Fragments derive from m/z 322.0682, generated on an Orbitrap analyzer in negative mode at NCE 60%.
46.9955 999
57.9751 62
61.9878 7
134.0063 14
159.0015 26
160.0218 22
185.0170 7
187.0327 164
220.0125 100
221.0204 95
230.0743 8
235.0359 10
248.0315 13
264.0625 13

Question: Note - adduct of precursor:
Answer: [M-H]-
Question: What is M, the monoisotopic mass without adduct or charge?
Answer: 323.0762
Question: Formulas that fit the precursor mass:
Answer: C19H11F2NO2 (-1.0 ppm), C11H13ClF3N5O (-1.8 ppm), C14H17N3O2S2 (-2.3 ppm), C7H14F4N5O3P (-4.8 ppm); 37 CHNOPSFCl formulas within 5 ppm
Question: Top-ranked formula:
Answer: C14H17N3O2S2
Question: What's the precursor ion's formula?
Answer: C14H16N3O2S2-
Question: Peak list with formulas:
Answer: 221.0204 C10H9N2S2-; 220.0125 C10H8N2S2-; 187.0327 C10H7N2S-; 46.9955 CH3S-
Question: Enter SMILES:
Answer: CSc1nc(N(C)CC(=O)O)c2c3c(sc2n1)CCCC3
